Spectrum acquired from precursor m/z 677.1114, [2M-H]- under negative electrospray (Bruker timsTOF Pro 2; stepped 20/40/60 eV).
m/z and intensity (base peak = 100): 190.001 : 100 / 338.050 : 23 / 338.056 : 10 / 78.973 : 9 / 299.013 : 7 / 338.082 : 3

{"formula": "C15H17NO4S2", "fragments": "190.001 C6H8NO2S2-, 78.973 HNO2S-", "smiles": "Cc1cc(C)c(S(=O)(=O)NCC(C(=O)O)c2ccccc2)s1", "name": "3-(3,5-dimethylthiophene-2-sulfonamido)-2-phenylpropanoic acid"}
